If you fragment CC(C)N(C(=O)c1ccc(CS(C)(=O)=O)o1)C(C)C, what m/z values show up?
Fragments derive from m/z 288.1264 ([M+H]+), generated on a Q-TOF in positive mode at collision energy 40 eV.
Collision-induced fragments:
Major [above 30% of base peak] | 81.0338
Moderate [5-30%] | 80.0260 / 84.0448 / 108.0213 / 124.0396 / 125.0478 / 166.0873 / 167.0947
CCS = 165.4
